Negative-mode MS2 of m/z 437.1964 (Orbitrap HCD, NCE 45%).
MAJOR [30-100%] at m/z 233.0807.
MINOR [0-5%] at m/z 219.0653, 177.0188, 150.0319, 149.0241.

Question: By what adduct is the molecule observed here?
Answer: [M-H]-
Question: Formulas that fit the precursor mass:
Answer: C12H33ClFN8O4P (+0.4 ppm), C20H31N4O5P (+1.1 ppm), C26H30O6 (-1.3 ppm), C14H33F3N6O2S2 (-5.0 ppm); 76 CHNOPSFCl formulas within 5 ppm
Question: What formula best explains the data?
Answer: C26H30O6
Question: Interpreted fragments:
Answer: 233.0807 C13H13O4-, 219.0653 C12H11O4-, 149.0241 C8H5O3-
Question: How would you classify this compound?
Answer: O-methylated isoflavonoids
Question: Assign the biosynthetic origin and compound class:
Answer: Shikimates and Phenylpropanoids / Isoflavonoids / Isoflavanones
Question: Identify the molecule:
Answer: Tomentosanol A
Question: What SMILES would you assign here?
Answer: C=CC(C)(C)c1cc(C2COc3cc(O)c(CC=C(C)C)c(O)c3C2=O)c(OC)cc1O
